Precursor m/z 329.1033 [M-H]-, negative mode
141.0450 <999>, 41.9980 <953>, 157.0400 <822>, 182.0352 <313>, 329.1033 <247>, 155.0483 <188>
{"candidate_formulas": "C19H14N4O2 (-3.3 ppm), C11H16ClFN8O (-4.2 ppm), C13H27ClO3S2 (+4.7 ppm); 36 CHNOPSFCl formulas within 5 ppm", "formula": "C19H14N4O2", "smiles": "CCc1nc2cc(-c3noc(-c4cccc5[nH]ccc45)n3)ccc2o1", "instrument": "Orbitrap ID-X", "collision_energy": "NCE 45%"}
